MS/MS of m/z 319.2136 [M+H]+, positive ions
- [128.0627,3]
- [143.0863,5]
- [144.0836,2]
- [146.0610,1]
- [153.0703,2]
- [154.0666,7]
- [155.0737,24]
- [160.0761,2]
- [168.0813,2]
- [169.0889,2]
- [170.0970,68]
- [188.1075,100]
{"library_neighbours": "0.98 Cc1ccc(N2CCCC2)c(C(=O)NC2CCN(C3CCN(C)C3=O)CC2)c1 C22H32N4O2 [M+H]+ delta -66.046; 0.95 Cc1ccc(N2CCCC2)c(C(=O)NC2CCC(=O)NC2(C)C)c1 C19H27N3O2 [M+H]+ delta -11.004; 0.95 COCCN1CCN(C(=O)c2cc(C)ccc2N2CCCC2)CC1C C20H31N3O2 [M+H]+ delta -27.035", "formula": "C17H26N4O2", "precursor_ion": "C17H27N4O2+", "groups": "amide, aniline nitrogen, urea, benzene ring, pyrrolidine", "smiles": "Cc1ccc(N2CCCC2)c(C(=O)NCCNC(=O)N(C)C)c1", "instrument": "Bruker timsTOF Pro 2", "collision_energy": "40 eV", "ccs": "178.4"}
